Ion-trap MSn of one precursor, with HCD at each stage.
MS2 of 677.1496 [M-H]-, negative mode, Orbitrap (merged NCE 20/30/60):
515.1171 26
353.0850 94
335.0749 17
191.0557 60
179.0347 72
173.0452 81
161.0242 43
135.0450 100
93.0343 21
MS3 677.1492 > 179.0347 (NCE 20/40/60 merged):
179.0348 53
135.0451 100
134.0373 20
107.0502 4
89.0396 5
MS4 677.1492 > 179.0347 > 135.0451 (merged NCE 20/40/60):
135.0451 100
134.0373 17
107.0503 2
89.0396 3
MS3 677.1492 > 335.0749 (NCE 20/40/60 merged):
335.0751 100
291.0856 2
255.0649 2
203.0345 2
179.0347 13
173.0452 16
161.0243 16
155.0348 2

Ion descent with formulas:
C34H29O15- -(C25H22O11)-> C9H7O4- -(CO2)-> C8H7O2-
C34H29O15- -(C18H14O7)-> C16H15O8-
{"formula": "C34H30O15", "name": "3,4,5-tricaffeoylquinic acid", "smiles": "O=C(C=Cc1ccc(O)c(O)c1)OC1CC(O)(C(=O)O)CC(OC(=O)C=Cc2ccc(O)c(O)c2)C1OC(=O)C=Cc1ccc(O)c(O)c1"}
